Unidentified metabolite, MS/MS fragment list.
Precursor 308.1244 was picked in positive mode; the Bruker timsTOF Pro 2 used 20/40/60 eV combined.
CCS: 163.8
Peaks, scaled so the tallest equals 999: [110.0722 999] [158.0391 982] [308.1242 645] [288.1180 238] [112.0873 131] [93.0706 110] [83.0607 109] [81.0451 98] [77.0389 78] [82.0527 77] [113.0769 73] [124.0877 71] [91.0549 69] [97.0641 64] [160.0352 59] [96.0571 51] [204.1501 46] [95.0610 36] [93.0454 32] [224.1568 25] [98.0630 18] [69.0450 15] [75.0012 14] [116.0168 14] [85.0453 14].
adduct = [M+H]+
neutral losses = FH (hydrogen fluoride) to 288.1180
formula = C12H19F2N3O2S
smiles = CN(c1ccn(C)n1)S(=O)(=O)CC1CCCCC1(F)F
